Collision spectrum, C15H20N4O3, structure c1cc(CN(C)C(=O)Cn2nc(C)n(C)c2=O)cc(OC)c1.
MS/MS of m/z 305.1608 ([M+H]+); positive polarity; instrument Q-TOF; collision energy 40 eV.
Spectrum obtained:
M/Z	rel. int.
77.0393	7
78.0465	4
91.0550	26
106.0421	3
121.0653	100
126.0669	3
